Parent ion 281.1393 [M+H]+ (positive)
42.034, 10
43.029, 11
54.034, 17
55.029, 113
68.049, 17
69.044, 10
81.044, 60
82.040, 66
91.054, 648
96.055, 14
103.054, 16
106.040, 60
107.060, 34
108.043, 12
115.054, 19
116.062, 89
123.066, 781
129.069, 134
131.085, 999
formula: C16H16N4O
diagnostic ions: 91.054 = benzyl/tropylium
smiles: Cn1cc(C#N)c(NC(=O)C2CCc3ccccc3C2)n1
instrument: Orbitrap ID-X
collision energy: NCE 60%
